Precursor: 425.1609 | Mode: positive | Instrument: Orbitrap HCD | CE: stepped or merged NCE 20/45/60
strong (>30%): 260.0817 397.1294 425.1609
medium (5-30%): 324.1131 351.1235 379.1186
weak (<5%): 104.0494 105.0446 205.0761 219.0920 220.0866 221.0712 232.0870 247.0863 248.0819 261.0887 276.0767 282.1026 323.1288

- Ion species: [M+H]+
- What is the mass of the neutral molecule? 424.1535
- What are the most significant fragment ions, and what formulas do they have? 397.1294 C23H17N4O3+; 379.1186 C23H15N4O2+; 351.1235 C22H15N4O+; 260.0817 C16H10N3O+
- Loss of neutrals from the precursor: C2H4 (ethylene) to 397.1294; C2H6O (ethanol) to 379.1186
- Which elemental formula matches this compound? C25H20N4O3
- Detected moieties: ester; amide; benzene ring; pyridine; pyrimidine
- SMILES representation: CCOC(=O)c1cccc(NC(=O)c2cnc(-c3ccccc3)nc2-c2ccncc2)c1
- Identify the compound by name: ETHYL 3-[2-PHENYL-4-(PYRIDIN-4-YL)PYRIMIDINE-5-AMIDO]BENZOATE
